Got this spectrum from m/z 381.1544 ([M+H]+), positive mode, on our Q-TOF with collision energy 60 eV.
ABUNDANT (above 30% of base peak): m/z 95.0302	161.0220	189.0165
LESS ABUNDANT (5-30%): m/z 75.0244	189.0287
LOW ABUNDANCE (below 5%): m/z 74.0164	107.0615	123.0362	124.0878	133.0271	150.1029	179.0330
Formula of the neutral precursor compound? C18H19F3N4O2
Can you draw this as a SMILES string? Cc1cc(C)nc(N2CCN(C(=O)c3ccc(OC(F)(F)F)cc3)CC2)n1
Compound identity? 4,6-dimethyl-2-{4-[4-(trifluoromethoxy)benzoyl]piperazin-1-yl}pyrimidine
